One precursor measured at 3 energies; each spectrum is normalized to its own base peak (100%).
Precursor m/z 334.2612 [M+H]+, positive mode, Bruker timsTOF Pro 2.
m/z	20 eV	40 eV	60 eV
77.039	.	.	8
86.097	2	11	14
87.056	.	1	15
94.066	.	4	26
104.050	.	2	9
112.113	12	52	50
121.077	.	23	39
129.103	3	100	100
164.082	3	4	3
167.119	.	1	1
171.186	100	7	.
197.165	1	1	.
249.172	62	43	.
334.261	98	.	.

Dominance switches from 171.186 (C10H23N2+) to 129.103 (C6H13N2O+) across the collision energy range.
Write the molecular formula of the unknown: C18H31N5O
Best-matching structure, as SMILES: N(C(=O)N(CCC)CCN1CCCCC1)C1CCc2[nH]cnc2C1
